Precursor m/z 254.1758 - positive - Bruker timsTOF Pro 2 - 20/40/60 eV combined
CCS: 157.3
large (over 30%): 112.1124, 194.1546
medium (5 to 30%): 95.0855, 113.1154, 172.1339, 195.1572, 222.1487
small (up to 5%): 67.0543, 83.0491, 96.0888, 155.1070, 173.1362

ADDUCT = [M+H]+
FORMULA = C14H23NO3
PRECURSOR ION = C14H24NO3+
FRAGMENTS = 222.1487 C13H20NO2+, 194.1546 C12H20NO+, 172.1339 C9H18NO2+, 155.1070 C9H15O2+, 112.1124 C7H14N+, 95.0855 C7H11+, 83.0491 C5H7O+, 67.0543 C5H7+
GROUPS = ester, amide, methoxy
SMILES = COC(=O)C1(NC(=O)C2CCC2)CCC(C)CC1
